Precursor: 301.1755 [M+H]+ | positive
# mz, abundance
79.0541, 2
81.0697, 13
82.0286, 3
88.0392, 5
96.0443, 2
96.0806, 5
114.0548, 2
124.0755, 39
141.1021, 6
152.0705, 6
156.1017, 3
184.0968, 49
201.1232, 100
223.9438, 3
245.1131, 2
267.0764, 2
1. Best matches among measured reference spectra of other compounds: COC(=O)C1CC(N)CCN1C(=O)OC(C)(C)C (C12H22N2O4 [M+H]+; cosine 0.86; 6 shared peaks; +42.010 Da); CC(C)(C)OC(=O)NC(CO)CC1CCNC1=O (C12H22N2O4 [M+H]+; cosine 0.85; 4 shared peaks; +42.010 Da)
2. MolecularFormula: C14H24N2O5
3. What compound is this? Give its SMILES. C1CNC(=O)C(CC(NC(=O)OC(C)(C)C)C(=O)OC)C1
4. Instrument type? Orbitrap ID-X
5. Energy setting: merged NCE 15/20/60
